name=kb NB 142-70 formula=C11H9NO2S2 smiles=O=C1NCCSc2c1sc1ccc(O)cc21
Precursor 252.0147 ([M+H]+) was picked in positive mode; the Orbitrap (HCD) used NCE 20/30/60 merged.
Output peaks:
above 30% of base peak: 137.005, 180.978 [C8H5OS2+], 206.993 [C10H7OS2+], 208.973 [C9H5O2S2+], 252.015 [C11H10NO2S2+]
5-30%: 152.983 [C7H5S2+], 163.021, 188.983 [C10H5S2+]
